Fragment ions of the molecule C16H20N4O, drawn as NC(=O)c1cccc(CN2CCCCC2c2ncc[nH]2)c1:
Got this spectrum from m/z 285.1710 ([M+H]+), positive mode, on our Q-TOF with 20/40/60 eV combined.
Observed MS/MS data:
69.0451,2.9|77.0390,5.0|79.0545,8.1|106.0655,17.3|116.0499,2.5
134.0605,72.8|217.1342,100.0|285.1713,4.2
Ion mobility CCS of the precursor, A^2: 161.7
